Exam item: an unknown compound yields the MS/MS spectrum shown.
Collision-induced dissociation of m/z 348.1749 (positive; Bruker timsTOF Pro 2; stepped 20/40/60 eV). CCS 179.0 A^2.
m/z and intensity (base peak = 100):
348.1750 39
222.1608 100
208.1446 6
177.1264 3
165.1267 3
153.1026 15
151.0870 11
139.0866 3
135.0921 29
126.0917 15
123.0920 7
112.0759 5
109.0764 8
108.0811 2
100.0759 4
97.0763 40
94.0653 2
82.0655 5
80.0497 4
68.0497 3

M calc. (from [M+H]+): 348.1749 - 1.0073 = 347.1676 Da
50 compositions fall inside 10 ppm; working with C18H25N3O2S (+2.5 ppm; RDBE 8).
What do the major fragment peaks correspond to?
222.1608 C12H20N3O+, loss of C6H6OS
208.1446 C11H18N3O+, loss of C7H8OS
153.1026 C8H13N2O+, loss of C10H13NOS
151.0870 C8H11N2O+, loss of C10H15NOS
135.0921 C8H11N2+, loss of C10H15NO2S
126.0917 C7H12NO+, loss of C11H14N2OS
123.0920 C7H11N2+, loss of C11H15NO2S
109.0764 C6H9N2+, loss of C12H17NO2S
97.0763 C5H9N2+, loss of C13H17NO2S
Observed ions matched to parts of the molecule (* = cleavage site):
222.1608 *CCN1CCOC(Cn2nc(C)cc2C)C1
208.1446 *CN1CCOC(Cn2nc(C)cc2C)C1
135.0921 *CC(*)Cn1nc(C)cc1C
126.0917 *CCN1CCOC(C*)C1
Solution: 4-[2-(benzenesulfinyl)ethyl]-2-[(3,5-dimethyl-1H-pyrazol-1-yl)methyl]morpholine (C18H25N3O2S), SMILES Cc1cc(C)n(CC2CN(CCS(=O)c3ccccc3)CCO2)n1.
